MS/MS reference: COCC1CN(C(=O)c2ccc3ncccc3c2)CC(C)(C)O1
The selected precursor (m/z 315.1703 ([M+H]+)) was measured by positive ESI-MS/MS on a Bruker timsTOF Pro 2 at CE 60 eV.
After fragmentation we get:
major (30-100%) at m/z 129.0581 [C9H7N+]	130.0657 [C9H8N+].
moderate (5-30%) at m/z 103.0551	128.0505 [C9H6N+]	156.0810	158.0613 [C10H8NO+]	170.0974	171.1052	185.0717 [C11H9N2O+].
minor (0-5%) at m/z 77.0398 [C6H5+]	102.0471	143.0738	156.0453 [C10H6NO+]	211.0871 [C13H11N2O+]	227.1198 [C14H15N2O+].
